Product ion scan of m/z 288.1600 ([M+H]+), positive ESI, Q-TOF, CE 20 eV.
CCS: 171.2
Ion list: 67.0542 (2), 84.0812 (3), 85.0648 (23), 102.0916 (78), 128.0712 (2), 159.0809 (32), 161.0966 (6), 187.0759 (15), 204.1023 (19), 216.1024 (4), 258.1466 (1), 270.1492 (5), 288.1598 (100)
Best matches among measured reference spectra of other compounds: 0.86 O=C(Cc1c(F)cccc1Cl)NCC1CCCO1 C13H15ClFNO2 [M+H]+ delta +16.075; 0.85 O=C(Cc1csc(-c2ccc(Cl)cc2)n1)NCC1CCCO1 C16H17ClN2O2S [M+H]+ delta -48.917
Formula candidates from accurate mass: C17H21NO3 (+2.0 ppm), C15H23F2NS (+2.8 ppm), C11H23F2NO5 (-5.9 ppm); 16 CHNOPSFCl formulas within 10 ppm
Neutral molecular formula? C17H21NO3
Name: 2-(6,7-dimethyl-1-benzofuran-3-yl)-N-[(oxolan-2-yl)methyl]acetamide
Assigned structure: Cc1ccc2c(CC(=O)NCC3CCCO3)coc2c1C
